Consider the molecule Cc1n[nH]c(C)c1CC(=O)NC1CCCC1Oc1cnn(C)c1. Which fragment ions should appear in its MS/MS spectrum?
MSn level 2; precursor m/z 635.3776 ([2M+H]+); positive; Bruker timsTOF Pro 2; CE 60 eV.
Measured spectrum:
m/z = 109.077,84.081,182.129,318.193,220.145,137.071,99.056,154.099,165.103
height = 100,97,83,47,33,25,15,11,9
label = C6H9N2+,C5H10N+,C9H16N3O+,C16H24N5O2+,C12H18N3O+,C7H9N2O+,C4H7N2O+,C7H12N3O+,C9H13N2O+
CCS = 247.8
